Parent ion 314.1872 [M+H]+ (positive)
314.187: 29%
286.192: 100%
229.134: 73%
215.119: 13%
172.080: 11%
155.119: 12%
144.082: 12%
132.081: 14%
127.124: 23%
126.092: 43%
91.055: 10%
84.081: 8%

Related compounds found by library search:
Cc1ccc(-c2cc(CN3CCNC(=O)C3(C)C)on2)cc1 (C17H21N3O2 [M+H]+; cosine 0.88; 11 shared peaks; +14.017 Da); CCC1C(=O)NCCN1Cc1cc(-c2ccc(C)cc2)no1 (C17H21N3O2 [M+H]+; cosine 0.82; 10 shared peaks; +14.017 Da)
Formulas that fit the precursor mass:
C18H23N3O2 (+2.9 ppm), C8H21F2N9O2 (+4.1 ppm), C12H25F2N3O4 (-4.4 ppm); 26 CHNOPSFCl formulas within 10 ppm
Elemental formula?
C18H23N3O2
Assign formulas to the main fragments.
286.192 C17H24N3O+, 229.134 C14H17N2O+, 215.119 C13H15N2O+, 155.119 C8H15N2O+, 144.082 C10H10N+, 132.081 C9H10N+, 127.124 C7H15N2+, 126.092 C7H12NO+
Which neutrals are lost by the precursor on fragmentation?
CO (carbon monoxide) to 286.192
SMILES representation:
C1(=O)N(C)CCN(Cc2cc(-c3ccc(C)cc3)no2)C1(C)C
Which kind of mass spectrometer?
Bruker timsTOF Pro 2
Which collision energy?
20/40/60 eV combined
Collision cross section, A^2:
182.2
